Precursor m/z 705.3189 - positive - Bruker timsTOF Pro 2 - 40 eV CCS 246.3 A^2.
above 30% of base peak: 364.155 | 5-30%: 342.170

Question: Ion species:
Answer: [2M+Na]+
Question: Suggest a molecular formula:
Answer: C18H20FN5O
Question: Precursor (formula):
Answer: C36H40F2N10NaO2+
